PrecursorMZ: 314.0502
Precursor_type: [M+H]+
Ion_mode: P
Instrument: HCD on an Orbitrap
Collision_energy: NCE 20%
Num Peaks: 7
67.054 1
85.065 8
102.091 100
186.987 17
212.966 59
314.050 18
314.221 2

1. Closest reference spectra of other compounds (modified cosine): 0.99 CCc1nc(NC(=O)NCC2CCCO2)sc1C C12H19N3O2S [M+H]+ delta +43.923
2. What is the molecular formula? C12H16BrN3O2
3. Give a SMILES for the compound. Cc1nc(NC(=O)NCC2CCCO2)ccc1Br
